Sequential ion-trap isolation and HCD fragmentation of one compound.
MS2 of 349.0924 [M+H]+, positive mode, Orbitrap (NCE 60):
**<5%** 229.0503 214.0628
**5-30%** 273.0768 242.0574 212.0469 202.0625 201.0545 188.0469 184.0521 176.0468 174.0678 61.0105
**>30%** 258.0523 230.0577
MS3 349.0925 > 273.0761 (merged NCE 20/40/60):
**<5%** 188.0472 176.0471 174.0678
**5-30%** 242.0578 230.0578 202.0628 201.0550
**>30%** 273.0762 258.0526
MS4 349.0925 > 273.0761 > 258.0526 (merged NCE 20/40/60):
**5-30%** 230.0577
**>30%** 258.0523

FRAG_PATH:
C17H17O8+ -(C2H4O3)-> C15H13O5+ -(CH3)-> C14H10O5+
Question: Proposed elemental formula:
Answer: C17H16O8
Question: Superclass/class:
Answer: Diphenylethers
Question: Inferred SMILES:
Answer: COC(=O)c1c(O)cc(C)cc1Oc1c(OC)cc(O)cc1C(=O)O
